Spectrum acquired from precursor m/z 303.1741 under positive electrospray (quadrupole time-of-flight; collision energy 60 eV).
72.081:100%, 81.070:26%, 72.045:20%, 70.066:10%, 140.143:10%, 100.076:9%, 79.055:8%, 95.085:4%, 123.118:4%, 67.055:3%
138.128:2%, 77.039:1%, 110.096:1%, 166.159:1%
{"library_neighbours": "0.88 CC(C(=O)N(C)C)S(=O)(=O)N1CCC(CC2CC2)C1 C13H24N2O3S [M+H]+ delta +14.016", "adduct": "[M+H]+", "formula": "C14H26N2O3S", "fragments": "140.143 C9H18N+, 100.076 C5H10NO+, 95.085 C7H11+, 81.070 C6H9+, 79.055 C6H7+, 72.081 C4H10N+, 72.045 C3H6NO+, 70.066 C4H8N+", "smiles": "CC(C(=O)N(C)C)S(=O)(=O)N1CCCC2(CCCC2)C1", "name": "2-{7-azaspiro[4.5]decane-7-sulfonyl}-N,N-dimethylpropanamide"}
